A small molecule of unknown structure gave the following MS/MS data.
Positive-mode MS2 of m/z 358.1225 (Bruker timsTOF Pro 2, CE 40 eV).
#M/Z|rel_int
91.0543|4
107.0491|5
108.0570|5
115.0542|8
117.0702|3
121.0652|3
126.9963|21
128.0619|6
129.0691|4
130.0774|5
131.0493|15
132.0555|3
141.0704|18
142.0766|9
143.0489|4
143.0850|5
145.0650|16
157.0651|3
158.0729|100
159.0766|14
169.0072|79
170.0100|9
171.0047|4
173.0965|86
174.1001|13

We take [M+H]+, so the intact neutral weighs 358.1225 - 1.0073 = 357.1152 Da.
Mass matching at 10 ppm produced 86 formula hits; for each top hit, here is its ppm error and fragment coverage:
C18H19N3O3S +1.4 ppm, 100%
C15H20FN3O4S -1.8 ppm, 97%
C13H14F3N7O2 -2.5 ppm, 95%
C14H18F2N5O2P -3.9 ppm, 95%
C12H20N7O2PS +4.3 ppm, 100%
Fragment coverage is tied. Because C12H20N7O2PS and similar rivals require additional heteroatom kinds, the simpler C18H19N3O3S is chosen (+1.4 ppm; RDBE 11).
Subformula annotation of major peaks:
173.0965 C12H13O+, loss of C6H7N3O2S
169.0072 C6H5N2O2S+, loss of C12H15NO
145.0650 C10H9O+, loss of C8H11N3O2S
141.0704 C11H9+, loss of C7H11N3O3S
126.9963 C4H3N2OS+, loss of C14H17NO2
For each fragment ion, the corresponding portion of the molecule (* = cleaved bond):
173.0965 *CC=C(CC*)c1ccc(OC)cc1
169.0072 *C(=O)c1csc(NC(C)=O)n1
In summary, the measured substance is C(=O)(c1csc(NC(C)=O)n1)N1CC=C(c2ccc(OC)cc2)CC1, of composition C18H19N3O3S.
